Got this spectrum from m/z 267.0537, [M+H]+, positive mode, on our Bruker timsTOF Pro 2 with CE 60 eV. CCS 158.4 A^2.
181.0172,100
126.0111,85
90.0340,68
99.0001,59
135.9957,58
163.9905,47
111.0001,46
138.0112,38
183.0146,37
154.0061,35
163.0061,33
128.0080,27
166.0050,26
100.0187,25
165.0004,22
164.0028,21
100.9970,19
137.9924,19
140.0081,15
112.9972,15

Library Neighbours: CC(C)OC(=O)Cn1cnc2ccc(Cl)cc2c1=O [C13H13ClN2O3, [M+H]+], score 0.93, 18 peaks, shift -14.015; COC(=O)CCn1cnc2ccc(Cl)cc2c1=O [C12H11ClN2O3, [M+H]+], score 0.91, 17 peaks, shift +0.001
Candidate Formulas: C6H14F3N2O2PS (-0.6 ppm), C12H11ClN2O3 (+2.3 ppm), C10H8ClFN6 (-7.1 ppm); 39 CHNOPSFCl formulas within 10 ppm
Formula: C12H11ClN2O3
Groups: ester, benzene ring, pyrimidine, aryl chloride
Smiles: CCOC(=O)Cn1cnc2ccc(Cl)cc2c1=O
Name: ethyl 2-(6-chloro-4-oxo-3,4-dihydroquinazolin-3-yl)acetate
